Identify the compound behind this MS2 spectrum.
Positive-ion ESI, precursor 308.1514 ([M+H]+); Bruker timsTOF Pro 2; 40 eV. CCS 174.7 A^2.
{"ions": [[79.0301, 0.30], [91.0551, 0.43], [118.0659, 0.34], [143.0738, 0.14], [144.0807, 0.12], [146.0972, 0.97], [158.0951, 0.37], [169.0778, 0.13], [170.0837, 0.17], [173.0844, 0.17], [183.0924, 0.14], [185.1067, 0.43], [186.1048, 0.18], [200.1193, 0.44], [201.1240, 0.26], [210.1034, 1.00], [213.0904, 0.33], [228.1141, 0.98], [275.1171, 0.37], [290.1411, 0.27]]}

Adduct [M+H]+ -> M = 308.1514 - 1.0073 = 307.1441 Da
24 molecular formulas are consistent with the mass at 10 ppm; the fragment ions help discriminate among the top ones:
C14H18FN5O2 -1.1 ppm, 82%
C17H17N5O +2.6 ppm, 92%
C15H22N3O2P -2.7 ppm, 78%
C9H21N7O3S +4.8 ppm, 75%
The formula C17H17N5O best accounts for the observed fragments, at +2.6 ppm and RDBE 12.
Key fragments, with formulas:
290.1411 C17H16N5+, loss of water (H2O)
275.1171 C16H13N5+, loss of CH5O
228.1141 C13H14N3O+, loss of C4H4N2
213.0904 C12H11N3O+, loss of C5H7N2
210.1034 C13H12N3+, loss of C4H6N2O
200.1193 C12H14N3+, loss of C5H4N2O
185.1067 C12H13N2+, loss of C5H5N3O
91.0551 C7H7+, loss of C10H11N5O
79.0301 C4H3N2+, loss of C13H15N3O
Bond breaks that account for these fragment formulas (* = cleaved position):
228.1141 *C(=O)Nc1cnn(-c2ccccc2C)c1CC
200.1193 *Nc1cnn(-c2ccccc2C)c1CC
185.1067 *c1cnn(-c2ccccc2C)c1CC
91.0551 *c1ccccc1C
All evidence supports C17H17N5O with the connectivity CCc1c(NC(=O)c2cnccn2)cnn1-c1ccccc1C.
